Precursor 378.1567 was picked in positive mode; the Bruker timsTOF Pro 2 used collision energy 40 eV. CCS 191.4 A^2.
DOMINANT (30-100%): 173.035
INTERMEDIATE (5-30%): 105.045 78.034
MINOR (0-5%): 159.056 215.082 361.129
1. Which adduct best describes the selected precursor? [M+H]+
2. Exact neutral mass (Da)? 377.1488
3. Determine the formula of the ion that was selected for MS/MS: C20H20N5O3+
4. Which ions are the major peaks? 173.035 C9H5N2O2+; 159.056 C9H7N2O+; 105.045 C6H5N2+
5. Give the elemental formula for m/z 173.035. C9H5N2O2+
6. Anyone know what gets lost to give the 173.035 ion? C11H15N3O
7. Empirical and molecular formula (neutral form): C20H19N5O3
8. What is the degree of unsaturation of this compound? 14
9. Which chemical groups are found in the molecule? amide, aniline nitrogen, benzene ring, pyridine, pyrrolidine, pyrimidine
10. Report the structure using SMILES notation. NC(=O)c1ccc(N2CCCC2)c(NC(=O)c2cnc3ccccn3c2=O)c1
